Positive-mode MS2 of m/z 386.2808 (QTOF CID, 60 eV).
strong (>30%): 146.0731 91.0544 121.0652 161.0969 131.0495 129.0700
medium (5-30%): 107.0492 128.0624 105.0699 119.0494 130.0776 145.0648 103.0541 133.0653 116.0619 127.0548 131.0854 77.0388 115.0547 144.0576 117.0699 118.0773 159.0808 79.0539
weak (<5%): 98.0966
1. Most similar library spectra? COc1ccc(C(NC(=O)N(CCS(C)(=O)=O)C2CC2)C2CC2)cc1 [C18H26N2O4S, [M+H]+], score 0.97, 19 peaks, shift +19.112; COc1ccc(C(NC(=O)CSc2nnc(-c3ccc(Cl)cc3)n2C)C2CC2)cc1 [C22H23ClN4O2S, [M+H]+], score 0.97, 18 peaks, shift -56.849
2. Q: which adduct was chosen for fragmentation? [M+H]+
3. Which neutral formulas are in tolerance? C23H35N3O2 (+1.5 ppm), C13H36FN9OS (-3.2 ppm), C21H34F3N3 (+7.9 ppm); 23 CHNOPSFCl formulas within 10 ppm
4. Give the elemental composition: C23H35N3O2
5. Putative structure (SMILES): COc1ccc(C(NC(=O)CN2CCN(C3CCC3)CC(C)C2)C2CC2)cc1
